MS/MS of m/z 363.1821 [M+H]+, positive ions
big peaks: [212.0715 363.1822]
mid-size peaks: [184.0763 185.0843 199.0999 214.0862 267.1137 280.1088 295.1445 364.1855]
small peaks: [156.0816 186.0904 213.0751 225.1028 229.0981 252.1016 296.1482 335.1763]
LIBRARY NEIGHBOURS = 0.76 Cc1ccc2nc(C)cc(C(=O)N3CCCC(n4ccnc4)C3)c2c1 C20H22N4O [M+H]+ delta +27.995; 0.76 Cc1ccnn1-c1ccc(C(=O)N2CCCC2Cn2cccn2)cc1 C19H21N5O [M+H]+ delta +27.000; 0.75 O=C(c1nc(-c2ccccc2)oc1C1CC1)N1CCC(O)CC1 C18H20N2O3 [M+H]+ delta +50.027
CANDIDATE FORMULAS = C15H28Cl2N6 (-1.2 ppm), C21H22N4O2 (+1.5 ppm), C12H28ClFN4O5 (+4.4 ppm), C10H24F2N6O6 (+6.3 ppm), C11H26N10S2 (-9.7 ppm); 68 CHNOPSFCl formulas within 10 ppm
FORMULA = C21H22N4O2
FRAGMENTS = 295.1445 C18H19N2O2+; 267.1137 C16H15N2O2+; 229.0981 C13H13N2O2+; 225.1028 C14H13N2O+; 214.0862 C13H12NO2+; 212.0715 C13H10NO2+; 184.0763 C12H10NO+
SMILES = Cc1ccc(C(=O)N2CCCCC2c2cn[nH]c2)cc1Oc1ccncc1
INSTRUMENT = Bruker timsTOF Pro 2
COLLISION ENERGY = 40 eV
CCS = 192.8
